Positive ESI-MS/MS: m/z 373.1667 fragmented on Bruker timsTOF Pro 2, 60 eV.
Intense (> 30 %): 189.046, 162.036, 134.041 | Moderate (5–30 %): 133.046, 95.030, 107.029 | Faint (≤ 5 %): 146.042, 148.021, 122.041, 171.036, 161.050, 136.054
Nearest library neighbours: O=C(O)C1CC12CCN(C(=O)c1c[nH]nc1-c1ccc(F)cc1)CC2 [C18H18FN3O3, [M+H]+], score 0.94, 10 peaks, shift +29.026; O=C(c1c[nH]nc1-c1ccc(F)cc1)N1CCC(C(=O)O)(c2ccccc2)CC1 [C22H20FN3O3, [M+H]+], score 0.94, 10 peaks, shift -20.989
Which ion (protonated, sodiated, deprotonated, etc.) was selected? [M+H]+
Mass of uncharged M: 372.1598
Write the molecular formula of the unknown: C19H21FN4O3
Interpreted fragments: 189.046 C10H6FN2O+, 146.042 C9H5FN+, 95.030 C6H4F+
From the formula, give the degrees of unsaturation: 11
Structure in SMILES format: CC(C)(C)OCc1cc(CNC(=O)c2c[nH]nc2-c2ccc(F)cc2)no1
